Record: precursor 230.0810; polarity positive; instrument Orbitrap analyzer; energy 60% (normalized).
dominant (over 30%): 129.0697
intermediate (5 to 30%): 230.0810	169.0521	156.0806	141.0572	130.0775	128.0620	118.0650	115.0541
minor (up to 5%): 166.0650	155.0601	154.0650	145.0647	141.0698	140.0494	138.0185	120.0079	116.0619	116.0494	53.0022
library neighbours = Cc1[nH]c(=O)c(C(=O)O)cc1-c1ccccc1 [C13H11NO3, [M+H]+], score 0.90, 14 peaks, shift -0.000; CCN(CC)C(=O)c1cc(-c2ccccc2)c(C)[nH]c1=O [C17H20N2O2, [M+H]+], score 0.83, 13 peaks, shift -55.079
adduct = [M+H]+
candidate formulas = C13H11NO3 (-0.7 ppm), C8H12ClN5O (+3.0 ppm), C6H17ClN3O2P (-4.2 ppm), C7H17Cl2N3O (-5.0 ppm); 10 CHNOPSFCl formulas within 5 ppm
formula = C13H11NO3
precursor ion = C13H12NO3+
smiles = Cc1cccc(-c2ccc(C(=O)O)c(=O)[nH]2)c1
name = 6-(3-methylphenyl)-2-oxo-1,2-dihydropyridine-3-carboxylic acid
